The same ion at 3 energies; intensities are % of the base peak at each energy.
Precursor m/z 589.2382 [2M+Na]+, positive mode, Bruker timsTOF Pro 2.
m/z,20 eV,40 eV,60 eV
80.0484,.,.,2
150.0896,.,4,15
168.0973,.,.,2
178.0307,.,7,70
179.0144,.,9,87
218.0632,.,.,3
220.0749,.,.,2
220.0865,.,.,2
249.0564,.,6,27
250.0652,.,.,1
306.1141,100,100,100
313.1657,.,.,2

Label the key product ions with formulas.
306.1141 C14H21NNaO3S+, 178.0307 C7H9NNaOS+, 150.0896 C7H13NNaO+
Determine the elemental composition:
C14H21NO3S
Predicted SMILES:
s1cccc1CCC(=O)NC(C)(C)C(C)(C)C(=O)O
